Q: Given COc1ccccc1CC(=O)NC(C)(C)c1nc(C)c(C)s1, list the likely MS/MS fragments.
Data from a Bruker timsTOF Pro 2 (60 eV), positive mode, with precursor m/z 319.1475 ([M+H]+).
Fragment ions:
BEGIN PEAKS
1) mz = 85.011, I = 0.08
2) mz = 87.027, I = 0.52
3) mz = 91.055, I = 0.26
4) mz = 114.038, I = 0.23
5) mz = 121.065, I = 0.05
6) mz = 126.038, I = 0.07
7) mz = 138.037, I = 0.03
8) mz = 139.045, I = 0.02
9) mz = 154.069, I = 1.00
10) mz = 156.066, I = 0.06
END PEAKS
CCS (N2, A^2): 173.4
